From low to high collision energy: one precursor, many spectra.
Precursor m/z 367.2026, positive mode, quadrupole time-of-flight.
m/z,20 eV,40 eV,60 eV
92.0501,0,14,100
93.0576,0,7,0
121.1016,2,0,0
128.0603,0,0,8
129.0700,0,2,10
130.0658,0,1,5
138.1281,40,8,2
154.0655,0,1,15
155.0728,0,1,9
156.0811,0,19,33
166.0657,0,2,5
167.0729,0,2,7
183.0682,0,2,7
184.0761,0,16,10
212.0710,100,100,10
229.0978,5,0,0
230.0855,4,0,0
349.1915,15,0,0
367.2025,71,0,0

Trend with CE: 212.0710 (C13H10NO2+) dominant early, 92.0501 (C6H6N+) dominant late.
Ion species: [M+H]+. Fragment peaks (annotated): 349.1915 C22H25N2O2+, 212.0710 C13H10NO2+, 184.0761 C12H10NO+, 156.0811 C11H10N+, 154.0655 C11H8N+, 138.1281 C9H16N+, 92.0501 C6H6N+. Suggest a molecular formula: C22H26N2O3. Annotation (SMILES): O=C(c1cccc(OCc2cccnc2)c1)N1CCC(O)C2CCCCC21.
